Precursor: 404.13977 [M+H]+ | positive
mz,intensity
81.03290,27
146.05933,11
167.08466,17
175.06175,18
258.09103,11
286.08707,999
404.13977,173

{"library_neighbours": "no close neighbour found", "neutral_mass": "403.1332", "formula": "C23H18FN3O3", "smiles": "O(c1ccccc1F)C(C)C(=O)Nc1ccc(-c2nc(-c3ccccc3)no2)cc1", "instrument": "Orbitrap ID-X", "collision_energy": "20% (normalized)"}
